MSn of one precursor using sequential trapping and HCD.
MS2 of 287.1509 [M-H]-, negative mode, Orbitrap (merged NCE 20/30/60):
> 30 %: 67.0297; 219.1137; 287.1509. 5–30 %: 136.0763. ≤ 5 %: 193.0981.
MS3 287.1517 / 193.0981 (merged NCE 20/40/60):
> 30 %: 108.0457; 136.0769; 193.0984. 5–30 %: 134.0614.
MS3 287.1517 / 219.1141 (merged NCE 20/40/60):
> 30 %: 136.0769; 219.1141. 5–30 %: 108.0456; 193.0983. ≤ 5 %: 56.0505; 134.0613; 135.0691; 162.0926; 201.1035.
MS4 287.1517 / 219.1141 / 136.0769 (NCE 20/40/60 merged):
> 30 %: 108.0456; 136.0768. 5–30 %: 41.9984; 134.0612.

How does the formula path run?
C15H19N4O2-, minus C5H6N2 gives C10H13N2O2-
C15H19N4O2-, minus C3H4N2 gives C12H15N2O2-, minus C4H5NO gives C8H10NO-
- Formula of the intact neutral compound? C15H20N4O2
- Top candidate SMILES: CCc1[nH]c(=O)c(C(=O)N(C)CCn2cccn2)cc1C
